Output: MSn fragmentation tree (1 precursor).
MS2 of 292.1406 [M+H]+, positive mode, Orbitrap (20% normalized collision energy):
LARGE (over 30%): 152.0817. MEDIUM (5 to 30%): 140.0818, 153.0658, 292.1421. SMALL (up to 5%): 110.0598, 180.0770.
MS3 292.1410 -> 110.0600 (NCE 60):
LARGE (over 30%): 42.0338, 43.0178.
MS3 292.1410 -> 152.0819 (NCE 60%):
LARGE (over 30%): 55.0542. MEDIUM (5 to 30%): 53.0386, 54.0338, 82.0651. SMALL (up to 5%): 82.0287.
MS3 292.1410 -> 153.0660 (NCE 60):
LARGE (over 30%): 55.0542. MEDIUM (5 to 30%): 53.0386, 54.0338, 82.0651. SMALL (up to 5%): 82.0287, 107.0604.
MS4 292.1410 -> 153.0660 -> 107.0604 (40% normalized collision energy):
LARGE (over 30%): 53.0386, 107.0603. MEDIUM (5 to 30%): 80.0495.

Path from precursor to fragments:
C13H18N5O3+ -(C6H8N2O2)-> C7H10N3O+
C13H18N5O3+ -(C6H9N3O)-> C7H9N2O2+ -(CH2O2)-> C6H7N2+
formula	C13H17N5O3
smiles	Cc1noc(C)c1NC(=O)Cn1nc2n(c1=O)CCCC2
